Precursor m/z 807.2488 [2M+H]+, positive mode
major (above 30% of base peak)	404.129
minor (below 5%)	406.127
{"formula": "C19H21N3O5S", "instrument": "Bruker timsTOF Pro 2", "collision_energy": "20 eV", "ccs": "273.5"}
